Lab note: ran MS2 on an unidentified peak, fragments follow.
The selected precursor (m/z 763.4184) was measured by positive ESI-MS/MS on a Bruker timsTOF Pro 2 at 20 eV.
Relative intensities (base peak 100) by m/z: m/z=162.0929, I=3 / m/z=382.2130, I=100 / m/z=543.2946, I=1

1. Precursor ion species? [2M+H]+
2. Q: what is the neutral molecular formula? C22H27N3O3
3. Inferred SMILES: Cc1c(NC(=O)c2cc(C)n(C3CC3)c2C)cccc1C(=O)N1CCOCC1
